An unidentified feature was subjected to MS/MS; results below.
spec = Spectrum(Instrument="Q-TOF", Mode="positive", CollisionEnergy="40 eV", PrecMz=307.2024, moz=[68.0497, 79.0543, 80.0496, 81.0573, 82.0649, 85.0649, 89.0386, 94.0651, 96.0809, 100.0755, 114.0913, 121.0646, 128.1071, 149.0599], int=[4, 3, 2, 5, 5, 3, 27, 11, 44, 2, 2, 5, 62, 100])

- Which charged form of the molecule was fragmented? [M+H]+
- Formula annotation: C17H26N2O3
- Structure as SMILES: COCc1ccc(C(=O)N(C)CC2CC(OC)CN2C)cc1
